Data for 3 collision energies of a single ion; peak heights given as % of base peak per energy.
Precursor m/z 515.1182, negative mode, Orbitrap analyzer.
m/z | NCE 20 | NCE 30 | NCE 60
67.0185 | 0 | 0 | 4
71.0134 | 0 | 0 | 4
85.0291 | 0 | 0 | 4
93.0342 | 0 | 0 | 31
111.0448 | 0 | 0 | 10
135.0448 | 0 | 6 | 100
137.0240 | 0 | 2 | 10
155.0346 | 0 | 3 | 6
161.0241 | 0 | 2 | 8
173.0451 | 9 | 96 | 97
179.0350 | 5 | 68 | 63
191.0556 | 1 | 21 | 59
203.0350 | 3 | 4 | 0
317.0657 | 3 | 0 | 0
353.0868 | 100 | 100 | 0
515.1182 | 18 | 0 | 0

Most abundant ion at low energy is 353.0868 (C16H17O9-); at high energy it is 135.0448 (C8H7O2-).
Note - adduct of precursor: [M-H]-. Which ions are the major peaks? 353.0868 C16H17O9-, 191.0556 C7H11O6-, 179.0350 C9H7O4-, 173.0451 C7H9O5-, 137.0240 C7H5O3-, 135.0448 C8H7O2-, 93.0342 C6H5O-. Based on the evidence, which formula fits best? C25H24O12. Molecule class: Alcohols and polyols. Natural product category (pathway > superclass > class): Shikimates and Phenylpropanoids > Phenylpropanoids (C6-C3) > Cinnamic acids and derivatives. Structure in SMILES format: O=C(C=Cc1ccc(O)c(O)c1)OC1CC(O)(C(=O)O)CC(O)C1OC(=O)C=Cc1ccc(O)c(O)c1.
